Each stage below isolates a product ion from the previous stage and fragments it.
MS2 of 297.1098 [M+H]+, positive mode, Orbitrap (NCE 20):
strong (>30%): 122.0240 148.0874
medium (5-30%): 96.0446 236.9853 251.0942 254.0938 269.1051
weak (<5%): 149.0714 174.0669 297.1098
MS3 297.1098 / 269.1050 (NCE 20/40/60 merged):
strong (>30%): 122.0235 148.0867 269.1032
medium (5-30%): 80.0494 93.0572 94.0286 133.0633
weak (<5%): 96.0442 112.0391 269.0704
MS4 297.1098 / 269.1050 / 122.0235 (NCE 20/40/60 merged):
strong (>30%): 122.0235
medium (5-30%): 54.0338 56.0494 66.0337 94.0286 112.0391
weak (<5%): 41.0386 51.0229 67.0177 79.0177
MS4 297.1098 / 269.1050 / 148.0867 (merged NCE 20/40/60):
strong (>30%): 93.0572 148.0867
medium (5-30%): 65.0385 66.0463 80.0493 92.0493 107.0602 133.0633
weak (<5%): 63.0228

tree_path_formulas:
C14H13N6O2+, minus N2 gives C14H13N4O2+, minus C8H9N3 gives C6H4NO2+
FORMULA	C14H12N6O2
SMILES	c1(C(=O)Nc2cccc(-n3nnnc3C)c2)ccc(=O)[nH]c1
